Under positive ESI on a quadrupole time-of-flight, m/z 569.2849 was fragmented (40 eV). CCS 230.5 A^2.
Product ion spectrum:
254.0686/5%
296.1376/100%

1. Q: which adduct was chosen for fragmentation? [2M+Na]+
2. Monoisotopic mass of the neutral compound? 273.1477
3. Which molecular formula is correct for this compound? C15H19N3O2
4. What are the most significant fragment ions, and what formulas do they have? 296.1376 C15H19N3NaO2+
5. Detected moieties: amide, alcohol, aniline nitrogen, nitrile, benzene ring
6. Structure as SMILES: N#Cc1ccc(NCC(=O)NCC2(O)CCCC2)cc1
